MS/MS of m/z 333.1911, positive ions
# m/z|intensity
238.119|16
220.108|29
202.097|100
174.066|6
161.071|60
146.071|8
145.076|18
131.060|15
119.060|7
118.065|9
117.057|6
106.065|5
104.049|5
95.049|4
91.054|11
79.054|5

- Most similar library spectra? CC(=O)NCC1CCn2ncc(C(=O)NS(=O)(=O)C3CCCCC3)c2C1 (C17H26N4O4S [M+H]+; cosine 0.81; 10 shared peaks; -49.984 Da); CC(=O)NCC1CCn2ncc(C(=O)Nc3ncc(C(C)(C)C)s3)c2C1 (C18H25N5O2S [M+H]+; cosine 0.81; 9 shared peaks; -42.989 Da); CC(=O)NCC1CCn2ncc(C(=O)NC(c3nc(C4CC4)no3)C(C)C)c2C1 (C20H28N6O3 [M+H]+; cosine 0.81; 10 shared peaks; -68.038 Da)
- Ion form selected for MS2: [M+H]+
- Formula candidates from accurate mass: C13H28F3N2O2P (-0.7 ppm), C10H21FN10O2 (+1.6 ppm), C17H24N4O3 (-3.1 ppm), C9H26ClFN8O2 (-3.9 ppm), C15H23F3N4O (+4.3 ppm); 13 CHNOPSFCl formulas within 5 ppm
- Molecular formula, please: C17H24N4O3
- Formula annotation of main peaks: 220.108 C11H14N3O2+; 202.097 C11H12N3O+; 161.071 C9H9N2O+; 146.071 C8H8N3+; 145.076 C9H9N2+; 131.060 C8H7N2+; 119.060 C7H7N2+; 118.065 C8H8N+
- Tentative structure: O1CCN(C(=O)c2cnn3c2CC(CNC(C)=O)CC3)C2(CC2)C1
- Instrument: Orbitrap ID-X, MSn scans merged into one pseudo-MS2
- Collision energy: merged NCE 20/30/40/60
